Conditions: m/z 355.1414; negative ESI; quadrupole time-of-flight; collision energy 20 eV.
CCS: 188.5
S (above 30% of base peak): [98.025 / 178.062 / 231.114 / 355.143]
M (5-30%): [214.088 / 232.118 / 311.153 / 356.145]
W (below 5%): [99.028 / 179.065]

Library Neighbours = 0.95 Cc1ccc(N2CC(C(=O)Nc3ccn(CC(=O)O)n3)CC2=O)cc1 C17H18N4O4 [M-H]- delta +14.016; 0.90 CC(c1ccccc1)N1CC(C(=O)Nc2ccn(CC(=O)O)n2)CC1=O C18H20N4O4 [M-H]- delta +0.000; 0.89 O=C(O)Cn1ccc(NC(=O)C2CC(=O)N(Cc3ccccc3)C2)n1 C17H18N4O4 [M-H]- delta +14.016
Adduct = [M-H]-
Formula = C18H20N4O4
Groups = carboxylic acid, amide, lactam, benzene ring, pyrazole
Smiles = CCc1ccc(N2CC(C(=O)Nc3ccn(CC(=O)O)n3)CC2=O)cc1
